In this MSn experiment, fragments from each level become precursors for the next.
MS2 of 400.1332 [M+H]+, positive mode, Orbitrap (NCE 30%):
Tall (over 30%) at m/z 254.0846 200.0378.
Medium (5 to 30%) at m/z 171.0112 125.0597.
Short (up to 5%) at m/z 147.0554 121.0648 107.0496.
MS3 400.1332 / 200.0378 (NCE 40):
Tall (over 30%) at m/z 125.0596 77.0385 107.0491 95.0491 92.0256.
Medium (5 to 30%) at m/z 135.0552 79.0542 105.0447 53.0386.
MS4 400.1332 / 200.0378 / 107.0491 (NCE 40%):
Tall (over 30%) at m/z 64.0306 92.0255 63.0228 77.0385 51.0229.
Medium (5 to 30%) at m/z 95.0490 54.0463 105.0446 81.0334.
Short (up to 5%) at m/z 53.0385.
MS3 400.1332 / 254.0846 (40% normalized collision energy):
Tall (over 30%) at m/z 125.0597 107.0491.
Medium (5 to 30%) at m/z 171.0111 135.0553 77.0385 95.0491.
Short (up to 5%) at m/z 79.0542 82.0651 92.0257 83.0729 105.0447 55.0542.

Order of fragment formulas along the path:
C20H22N3O4S+, minus C12H12N2O gives C8H10NO3S+, minus CH3NO2S gives C7H7O+
C20H22N3O4S+, minus C8H6N2O gives C12H16NO3S+
FORMULA: C20H21N3O4S
SMILES: COc1cccc(S(=O)(=O)N2CCCC(n3cnc4ccccc4c3=O)C2)c1
